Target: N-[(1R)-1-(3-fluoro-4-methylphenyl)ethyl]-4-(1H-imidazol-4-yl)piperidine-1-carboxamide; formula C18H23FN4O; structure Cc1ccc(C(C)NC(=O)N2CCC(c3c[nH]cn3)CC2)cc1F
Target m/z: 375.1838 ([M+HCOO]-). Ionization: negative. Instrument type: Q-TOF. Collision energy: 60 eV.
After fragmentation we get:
s, >30% at m/z 150.103.
m, 5-30% at m/z 93.045 148.088.
w, <5% at m/z 106.054 121.078.
Ion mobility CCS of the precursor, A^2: 259.3
